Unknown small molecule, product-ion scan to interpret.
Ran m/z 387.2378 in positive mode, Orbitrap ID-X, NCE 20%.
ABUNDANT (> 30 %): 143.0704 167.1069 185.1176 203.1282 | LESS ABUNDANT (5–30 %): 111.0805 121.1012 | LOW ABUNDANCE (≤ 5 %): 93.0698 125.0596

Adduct [M+H]+ -> M = 387.2378 - 1.0073 = 386.2305 Da
Of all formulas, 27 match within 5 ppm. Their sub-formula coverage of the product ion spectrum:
C20H34O7 +0.2 ppm, 100%
C11H28F2N10O3 -2.2 ppm, 55%
C21H30N4O3 -3.3 ppm, 89%
C21H35FO3S +3.7 ppm, 89%
The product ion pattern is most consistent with C20H34O7 (mass error +0.2 ppm, RDBE 4).
Major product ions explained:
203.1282 C10H19O4+, loss of C10H16O3
185.1176 C10H17O3+, loss of C10H18O4
167.1069 C10H15O2+, loss of C10H20O5
143.0704 C7H11O3+, loss of C13H24O4
125.0596 C7H9O2+, loss of C13H26O5
121.1012 C9H13+, loss of C11H22O7
111.0805 C7H11O+, loss of C13H24O6
93.0698 C7H9+, loss of C13H26O7
Structural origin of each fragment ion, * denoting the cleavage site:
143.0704 *C1CCC(C(C)C(=O)O)O1
Final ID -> CC(O)CC1CCC(C(C)C(=O)OC(C)CC2CCC(C(C)C(=O)O)O2)O1 | C20H34O7
Superclass/class: Carboxylic acids and derivatives / Dicarboxylic acids and derivatives
